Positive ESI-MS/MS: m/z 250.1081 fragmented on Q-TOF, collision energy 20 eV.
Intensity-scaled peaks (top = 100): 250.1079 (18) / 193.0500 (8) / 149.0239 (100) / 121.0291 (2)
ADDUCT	[M+H]+
CANDIDATE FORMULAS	C13H15NO4 (+2.9 ppm), C11H20FNS2 (-5.2 ppm), C13H16ClN3 (-9.8 ppm); 11 CHNOPSFCl formulas within 10 ppm
FORMULA	C13H15NO4
SMILES	CC1CN(C(=O)c2ccc(C(=O)O)cc2)CCO1
